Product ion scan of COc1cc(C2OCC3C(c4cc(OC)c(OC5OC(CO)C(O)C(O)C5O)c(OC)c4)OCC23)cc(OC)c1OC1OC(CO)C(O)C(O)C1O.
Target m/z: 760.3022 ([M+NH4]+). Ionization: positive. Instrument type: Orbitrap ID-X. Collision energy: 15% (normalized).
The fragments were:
ProductMz | intensity | assignment
180.086 | 2 | 
205.086 | 13 | C12H13O3+
235.096 | 11 | C13H15O4+
265.107 | 100 | C14H17O5+
401.159 | 25 | C22H25O7+
419.169 | 4 | C22H27O8+
